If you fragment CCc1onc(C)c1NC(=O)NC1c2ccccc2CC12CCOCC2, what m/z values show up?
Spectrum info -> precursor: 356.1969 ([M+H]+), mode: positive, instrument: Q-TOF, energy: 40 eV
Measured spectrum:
+++, >30%: 143.0861 [C11H11+]
++, 5-30%: 187.1123 [C13H15O+] 169.1019 [C13H13+] 154.0781 [C12H10+] 141.0705 [C11H9+] 131.0863 [C10H11+] 129.0702 [C10H9+] 128.0627 [C10H8+] 117.0706 [C9H9+]
+, <5%: 159.0815 [C11H11O+] 157.1016 [C12H13+] 145.1015 [C11H13+] 127.0550 [C10H7+] 115.0551 [C9H7+] 91.0555 [C7H7+]
CCS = 182.8
